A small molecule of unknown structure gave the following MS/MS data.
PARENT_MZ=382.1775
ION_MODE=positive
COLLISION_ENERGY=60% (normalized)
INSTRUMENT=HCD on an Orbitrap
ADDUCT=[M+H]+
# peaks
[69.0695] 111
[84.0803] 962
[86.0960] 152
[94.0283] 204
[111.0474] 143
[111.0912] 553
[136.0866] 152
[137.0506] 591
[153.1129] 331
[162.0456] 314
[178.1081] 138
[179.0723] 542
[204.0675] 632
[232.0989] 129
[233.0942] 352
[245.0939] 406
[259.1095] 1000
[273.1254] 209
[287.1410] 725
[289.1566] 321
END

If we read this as [M+H]+, the neutral should be 382.1775 - 1.0073 = 381.1702 Da.
The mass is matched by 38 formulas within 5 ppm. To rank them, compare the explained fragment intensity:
C19H20FN7O -2.9 ppm, 100%
C21H24ClN5 -4.7 ppm, 91%
C22H19N7 +0.1 ppm, 88%
C14H23N9O2S +1.8 ppm, 88%
In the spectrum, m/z 111.0474 is attributed to C6H6FN+ from C19H20FN7O, which C21H24ClN5 cannot reproduce.
Best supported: C19H20FN7O, mass error -2.9 ppm, RDBE 13.
Subformula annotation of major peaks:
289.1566 C14H18FN6+, loss of C5H3NO
287.1410 C14H16FN6+, loss of C5H5NO
259.1095 C12H12FN6+, loss of C7H9NO
245.0939 C11H10FN6+, loss of C8H11NO
233.0942 C10H10FN6+, loss of C9H11NO
204.0675 C9H7FN5+, loss of C10H14N2O
84.0803 C5H10N+, loss of C14H11FN6O; tetrahydropyridinium (piperidine type)
Here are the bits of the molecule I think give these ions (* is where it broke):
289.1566 *Nc1nc(Nc2ccc(F)cc2)nc(N2CCCCC2)n1
287.1410 *Nc1nc(Nc2ccc(F)cc2)nc(N2CCCCC2)n1
233.0942 *C=NNc1nc(*)nc(Nc2ccc(F)cc2)n1
204.0675 *Nc1nc(*)nc(Nc2ccc(F)cc2)n1
Verdict: Fc1ccc(Nc2nc(NN=Cc3ccco3)nc(N3CCCCC3)n2)cc1 (formula C19H20FN7O).
